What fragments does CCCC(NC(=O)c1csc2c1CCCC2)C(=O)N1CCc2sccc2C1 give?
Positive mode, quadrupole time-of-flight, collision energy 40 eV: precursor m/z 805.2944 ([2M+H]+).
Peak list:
mz,intensity
111.026,4
140.054,100
165.036,5
236.111,18
264.105,96
266.101,4
CCS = 275.1
